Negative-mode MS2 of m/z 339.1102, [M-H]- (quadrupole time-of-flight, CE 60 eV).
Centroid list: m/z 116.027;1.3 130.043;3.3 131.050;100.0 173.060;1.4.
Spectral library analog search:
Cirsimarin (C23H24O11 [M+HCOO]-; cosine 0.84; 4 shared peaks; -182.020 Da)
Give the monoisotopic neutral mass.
340.1172
Formula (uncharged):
C17H16N4O4
Output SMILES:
Cc1cccc2c(C(=O)N3Cc4nnc(C)n4CC3C(=O)O)coc12
